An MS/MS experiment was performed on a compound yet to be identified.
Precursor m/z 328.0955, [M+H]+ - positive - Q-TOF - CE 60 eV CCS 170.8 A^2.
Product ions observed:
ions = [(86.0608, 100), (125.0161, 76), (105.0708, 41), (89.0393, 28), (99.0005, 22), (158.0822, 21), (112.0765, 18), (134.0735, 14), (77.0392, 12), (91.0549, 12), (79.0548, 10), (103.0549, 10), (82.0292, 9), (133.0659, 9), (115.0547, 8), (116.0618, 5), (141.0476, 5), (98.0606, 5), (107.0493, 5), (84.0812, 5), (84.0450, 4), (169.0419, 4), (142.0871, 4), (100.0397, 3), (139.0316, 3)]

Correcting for [M+H]+, the parent compound comes out at 328.0955 - 1.0073 = 327.0882 Da.
Accurate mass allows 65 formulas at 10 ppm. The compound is C15H18ClNO5 (+2.7 ppm, 7 rings plus double bonds).
Formulas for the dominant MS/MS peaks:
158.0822 C7H12NO3+, loss of C8H7ClO2
125.0161 C7H6Cl+, loss of C8H13NO5; chlorobenzyl
112.0765 C6H10NO+, loss of C9H9ClO4
105.0708 C8H9+, loss of C7H10ClNO5
99.0005 C5H4Cl+, loss of C10H15NO5
89.0393 C7H5+, loss of C8H14ClNO5
86.0608 C4H8NO+, loss of C11H11ClO4
Possible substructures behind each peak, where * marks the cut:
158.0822 *OC(C)C(=O)N1CCOC(*)C1
125.0161 *c1cc(C)ccc1Cl
89.0393 *c1ccc(C)cc1*
86.0608 *C1CN(*)CCO1
This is 4-[2-(2-chloro-5-methylphenoxy)propanoyl]morpholine-2-carboxylic acid (C15H18ClNO5): Cc1ccc(Cl)c(OC(C)C(=O)N2CCOC(C(=O)O)C2)c1
